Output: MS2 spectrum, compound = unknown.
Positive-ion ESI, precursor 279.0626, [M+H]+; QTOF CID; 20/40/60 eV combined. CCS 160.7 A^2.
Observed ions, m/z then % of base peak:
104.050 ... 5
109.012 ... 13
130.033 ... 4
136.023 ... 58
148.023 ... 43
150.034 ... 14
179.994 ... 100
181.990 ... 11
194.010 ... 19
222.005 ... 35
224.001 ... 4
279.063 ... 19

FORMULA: C13H14N2OS2
SMILES: n1c(CSCC(=O)NCC=C)sc2ccccc12
NAME: 2-{[(1,3-benzothiazol-2-yl)methyl]sulfanyl}-N-(prop-2-en-1-yl)acetamide
